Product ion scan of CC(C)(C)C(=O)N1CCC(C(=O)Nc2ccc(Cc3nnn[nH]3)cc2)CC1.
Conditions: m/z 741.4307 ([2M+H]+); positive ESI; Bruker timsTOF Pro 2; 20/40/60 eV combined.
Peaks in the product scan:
106.0660 45 C7H8N+
112.0764 28 C6H10NO+
196.1331 91 C11H18NO2+
217.1344 25 C13H17N2O+
287.1610 37 C14H19N6O+
301.1911 182 C18H25N2O2+
371.2200 999 C19H27N6O2+
